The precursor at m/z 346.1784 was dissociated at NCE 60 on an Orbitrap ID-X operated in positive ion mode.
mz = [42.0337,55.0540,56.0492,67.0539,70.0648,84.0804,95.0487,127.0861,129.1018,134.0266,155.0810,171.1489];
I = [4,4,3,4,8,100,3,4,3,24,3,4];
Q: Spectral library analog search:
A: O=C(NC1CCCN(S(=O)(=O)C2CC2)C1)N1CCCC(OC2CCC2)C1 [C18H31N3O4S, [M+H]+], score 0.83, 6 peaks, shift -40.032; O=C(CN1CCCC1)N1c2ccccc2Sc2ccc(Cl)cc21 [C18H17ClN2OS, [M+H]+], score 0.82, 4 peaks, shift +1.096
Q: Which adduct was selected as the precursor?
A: [M+H]+
Q: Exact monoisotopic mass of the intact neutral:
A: 345.1722
Q: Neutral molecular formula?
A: C15H27N3O4S
Q: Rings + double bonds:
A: 4
Q: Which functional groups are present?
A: amide; lactam; sulfonamide; piperazine
Q: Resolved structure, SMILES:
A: CC(C)N1C(=O)CN(C(=O)CC2(C)CCS(=O)(=O)N2)CC1(C)C
